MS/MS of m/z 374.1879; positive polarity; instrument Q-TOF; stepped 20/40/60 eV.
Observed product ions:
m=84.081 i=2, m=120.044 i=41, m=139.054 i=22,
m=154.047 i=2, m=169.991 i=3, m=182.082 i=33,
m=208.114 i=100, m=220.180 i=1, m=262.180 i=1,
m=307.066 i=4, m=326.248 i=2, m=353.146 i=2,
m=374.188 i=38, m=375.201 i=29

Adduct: [M+H]+
Formula: C20H24FN3O3
Fragments: 208.114 C12H15FNO+; 120.044 C7H6NO+
Smiles: CC(=O)NCc1cc(OC2CCN(CCOc3ccc(F)cc3)C2)ccn1
